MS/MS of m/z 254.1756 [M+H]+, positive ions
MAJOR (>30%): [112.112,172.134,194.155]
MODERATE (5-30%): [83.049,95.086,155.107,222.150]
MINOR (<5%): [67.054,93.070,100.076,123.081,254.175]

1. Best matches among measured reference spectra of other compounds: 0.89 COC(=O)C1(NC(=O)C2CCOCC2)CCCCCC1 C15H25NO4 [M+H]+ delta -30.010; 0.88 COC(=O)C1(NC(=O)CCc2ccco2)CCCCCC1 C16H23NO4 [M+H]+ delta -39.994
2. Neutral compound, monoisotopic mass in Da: 253.1678
3. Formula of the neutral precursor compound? C14H23NO3
4. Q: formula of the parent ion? C14H24NO3+
5. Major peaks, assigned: 222.150 C13H20NO2+, 194.155 C12H20NO+, 172.134 C9H18NO2+, 155.107 C9H15O2+, 112.112 C7H14N+, 95.086 C7H11+, 83.049 C5H7O+, 67.054 C5H7+
6. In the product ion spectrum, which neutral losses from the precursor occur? CH4O (methanol) to 222.150
7. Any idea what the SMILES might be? C1CCCCC(NC(=O)C2CCC2)(C(=O)OC)C1
8. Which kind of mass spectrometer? Bruker timsTOF Pro 2
9. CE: 20/40/60 eV combined
10. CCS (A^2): 157.2
